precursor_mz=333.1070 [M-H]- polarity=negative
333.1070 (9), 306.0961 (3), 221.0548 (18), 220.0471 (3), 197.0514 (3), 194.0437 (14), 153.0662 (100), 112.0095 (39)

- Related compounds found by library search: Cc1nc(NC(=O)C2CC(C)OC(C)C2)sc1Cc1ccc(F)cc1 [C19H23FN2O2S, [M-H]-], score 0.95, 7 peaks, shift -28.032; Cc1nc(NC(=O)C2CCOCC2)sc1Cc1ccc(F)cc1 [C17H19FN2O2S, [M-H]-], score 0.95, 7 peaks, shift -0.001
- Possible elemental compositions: C17H19FN2O2S (-2.5 ppm), C11H18F4N2O5 (-2.7 ppm), C11H24ClFN2O4S (+4.0 ppm); 38 CHNOPSFCl formulas within 5 ppm
- Suggest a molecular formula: C17H19FN2O2S
- Which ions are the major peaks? 306.0961 C16H17FNO2S-; 221.0548 C11H10FN2S-; 194.0437 C10H9FNS-; 112.0095 C4H4N2S-
- What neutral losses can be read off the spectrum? CHN (hydrogen cyanide) to 306.0961
- In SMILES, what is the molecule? Cc1nc(NC(=O)C2CCCOC2)sc1Cc1ccc(F)cc1
- Instrument: Orbitrap ID-X
- Collision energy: NCE 45%
